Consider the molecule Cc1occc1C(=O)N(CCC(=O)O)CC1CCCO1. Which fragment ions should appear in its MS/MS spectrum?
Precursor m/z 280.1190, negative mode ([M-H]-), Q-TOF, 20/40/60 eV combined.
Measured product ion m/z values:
30-100%:
208.097 [C11H14NO3-]
5-30%:
81.034 [C5H5O-], 280.119 [C14H18NO5-]
0-5%:
124.039 [C6H6NO2-]
Collision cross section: 187.4
